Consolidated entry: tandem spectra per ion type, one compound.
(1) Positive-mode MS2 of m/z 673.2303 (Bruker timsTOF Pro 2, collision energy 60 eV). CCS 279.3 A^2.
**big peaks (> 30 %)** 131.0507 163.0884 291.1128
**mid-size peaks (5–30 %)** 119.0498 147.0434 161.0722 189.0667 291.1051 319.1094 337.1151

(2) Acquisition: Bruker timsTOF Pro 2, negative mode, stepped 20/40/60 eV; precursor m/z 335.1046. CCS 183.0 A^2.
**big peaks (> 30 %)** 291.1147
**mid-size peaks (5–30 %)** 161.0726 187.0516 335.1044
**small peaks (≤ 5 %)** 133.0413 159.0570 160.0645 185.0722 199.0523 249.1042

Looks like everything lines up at 336.1115 from 673.2303 as [2M+H]+; 336.1119 from 335.1046 as [M-H]- neutral.
Which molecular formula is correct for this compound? C19H16N2O4
Annotated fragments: from the [2M+H]+ precursor, 291.1128 C18H15N2O2+, 189.0667 C10H9N2O2+, 163.0884 C9H11N2O+, 131.0507 C9H7O+, 119.0498 C8H7O+
SMILES: O=C1CCc2cc(NC(=O)C3Cc4ccccc4C(=O)O3)ccc2N1
